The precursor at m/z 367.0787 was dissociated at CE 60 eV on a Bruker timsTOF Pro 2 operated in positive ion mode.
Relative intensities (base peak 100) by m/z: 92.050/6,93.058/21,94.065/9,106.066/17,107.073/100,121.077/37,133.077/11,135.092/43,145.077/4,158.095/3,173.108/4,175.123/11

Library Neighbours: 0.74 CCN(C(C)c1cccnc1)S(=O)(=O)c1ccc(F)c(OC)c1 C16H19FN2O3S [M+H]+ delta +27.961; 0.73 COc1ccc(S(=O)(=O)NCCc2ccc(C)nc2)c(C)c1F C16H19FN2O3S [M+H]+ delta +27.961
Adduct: [M+H]+
Candidate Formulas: C10H15ClF4N4O4 (-1.0 ppm), C16H18N2O4S2 (+1.7 ppm), C18H19ClO4S (+5.9 ppm), C22H13F3S (+6.6 ppm); 160 CHNOPSFCl formulas within 10 ppm
Formula: C16H18N2O4S2
Precursor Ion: C16H19N2O4S2+
Groups: carboxylic acid; sulfonamide; pyridine; thiophene
Smiles: C(c1ccc(C)nc1)N(CC1CC1)S(=O)(=O)c1csc(C(=O)O)c1
